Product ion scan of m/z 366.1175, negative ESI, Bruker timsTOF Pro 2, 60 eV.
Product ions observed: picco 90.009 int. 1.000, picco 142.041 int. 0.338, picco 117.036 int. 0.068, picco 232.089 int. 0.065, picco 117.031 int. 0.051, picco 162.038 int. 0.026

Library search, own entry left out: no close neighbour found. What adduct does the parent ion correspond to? [M-H]-. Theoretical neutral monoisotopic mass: 367.1245. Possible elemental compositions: C19H15F2N5O (+0.8 ppm), C15H24Cl2FN3O2 (+4.9 ppm), C20H24Cl2FN (-6.0 ppm); 91 CHNOPSFCl formulas within 10 ppm. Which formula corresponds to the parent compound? C19H15F2N5O. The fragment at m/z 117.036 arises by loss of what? C11H9F2N5. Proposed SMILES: c1(C(NC(=O)c2ccc(-n3ncc(C#N)c3N)cc2)C(F)F)ccccc1. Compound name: 4-(5-amino-4-cyano-1H-pyrazol-1-yl)-N-(2,2-difluoro-1-phenylethyl)benzamide.
